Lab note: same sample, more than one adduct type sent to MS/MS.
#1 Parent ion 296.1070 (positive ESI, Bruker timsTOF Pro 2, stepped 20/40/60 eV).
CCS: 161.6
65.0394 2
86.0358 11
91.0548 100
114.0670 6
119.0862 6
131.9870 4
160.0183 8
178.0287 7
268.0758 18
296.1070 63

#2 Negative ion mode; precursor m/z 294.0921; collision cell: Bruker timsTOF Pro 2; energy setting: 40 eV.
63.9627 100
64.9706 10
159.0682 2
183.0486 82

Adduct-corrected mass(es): 295.0997 from 296.1070 as [M+H]+; 295.0994 from 294.0921 as [M-H]-.
Formula	C13H17N3O3S
Fragments	from the [M+H]+ precursor, 268.0758 C11H14N3O3S+, 119.0862 C9H11+, 114.0670 C4H8N3O+, 91.0548 C7H7+, 86.0358 C2H4N3O+
Smiles	CCn1c(O)nnc1S(=O)(=O)CCCc1ccccc1
